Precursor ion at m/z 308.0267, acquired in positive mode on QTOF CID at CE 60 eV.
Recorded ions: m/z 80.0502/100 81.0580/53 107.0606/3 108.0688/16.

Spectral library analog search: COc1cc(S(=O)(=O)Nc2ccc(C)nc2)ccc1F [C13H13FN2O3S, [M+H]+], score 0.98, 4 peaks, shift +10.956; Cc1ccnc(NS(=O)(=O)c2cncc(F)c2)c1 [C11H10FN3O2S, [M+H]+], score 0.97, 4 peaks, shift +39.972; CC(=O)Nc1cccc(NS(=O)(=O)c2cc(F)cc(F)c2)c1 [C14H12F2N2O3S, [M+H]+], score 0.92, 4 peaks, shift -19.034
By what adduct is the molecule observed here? [M+H]+
neutral_monoisotopic_mass: 307.0182
Determine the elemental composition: C13H10ClN3O2S
Determine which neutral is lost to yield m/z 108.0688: C7H3ClNO2S
Structural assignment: c1c(S(=O)(=O)Nc2ccnc(C)c2)ccc(C#N)c1Cl
